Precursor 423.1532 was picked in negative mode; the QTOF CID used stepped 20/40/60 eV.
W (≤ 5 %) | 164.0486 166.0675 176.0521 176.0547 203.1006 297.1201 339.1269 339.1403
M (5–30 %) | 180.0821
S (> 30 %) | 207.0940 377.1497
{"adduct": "[M+HCOO]-", "neutral_mass": "378.1555", "precursor_ion": "C21H22F3N2O4-", "fragments": "377.1497 C20H20F3N2O2-; 297.1201 C18H15F2N2-; 207.0940 C11H12FN2O-", "neutral_losses": "CH2O2 (formic acid from the adduct) to 377.1497", "formula": "C20H21F3N2O2", "rdbe": "10", "groups": "amide, alcohol, tertiary amine, benzene ring, pyrrolidine, aryl fluoride", "smiles": "Fc1ccc(F)cc1C1CC(O)CN1CC(=O)NCc1ccc(C)c(F)c1"}
